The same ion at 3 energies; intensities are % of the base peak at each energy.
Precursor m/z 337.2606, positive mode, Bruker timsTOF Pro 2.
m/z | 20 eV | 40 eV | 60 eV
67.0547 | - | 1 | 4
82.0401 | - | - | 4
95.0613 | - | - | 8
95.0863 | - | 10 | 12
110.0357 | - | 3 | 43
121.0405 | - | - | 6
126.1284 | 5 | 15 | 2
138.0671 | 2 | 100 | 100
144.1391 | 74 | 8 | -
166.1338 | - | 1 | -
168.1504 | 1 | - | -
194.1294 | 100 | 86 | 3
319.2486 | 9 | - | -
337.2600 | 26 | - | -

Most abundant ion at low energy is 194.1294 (C10H16N3O+); at high energy it is 138.0671 (C6H8N3O+).
By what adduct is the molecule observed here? [M+H]+
Neutral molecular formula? C18H32N4O2
Canonical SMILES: CCc1c(NC(=O)N(C)CC2CCCCC2O)cnn1CC(C)C
